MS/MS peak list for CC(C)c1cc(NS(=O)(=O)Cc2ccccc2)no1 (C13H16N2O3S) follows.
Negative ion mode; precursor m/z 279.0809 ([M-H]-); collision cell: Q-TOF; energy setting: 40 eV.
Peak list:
dominant (>30%): 63.962 [O2S-], 124.065 [C6H8N2O-] | intermediate (5-30%): 77.965 [NO2S-], 82.017 [C3H2N2O-], 91.054 [C7H7-], 108.045 [C6H6NO-], 155.018 [C7H7O2S-] | minor (<5%): 82.027, 110.061 [C6H8NO-]
Collision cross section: 164.2
